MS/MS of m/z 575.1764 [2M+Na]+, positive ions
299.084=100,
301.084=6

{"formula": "C14H16N2O2S", "instrument": "Bruker timsTOF Pro 2", "collision_energy": "40 eV", "ccs": "229.7"}
